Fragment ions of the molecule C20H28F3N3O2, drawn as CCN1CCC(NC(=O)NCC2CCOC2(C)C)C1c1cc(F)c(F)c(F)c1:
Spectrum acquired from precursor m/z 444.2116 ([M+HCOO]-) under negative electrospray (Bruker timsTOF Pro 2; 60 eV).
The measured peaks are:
BEGIN PEAKS
- 111.005 (19),
- 131.011 (100),
- 171.115 (3)
END PEAKS
CCS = 207.1
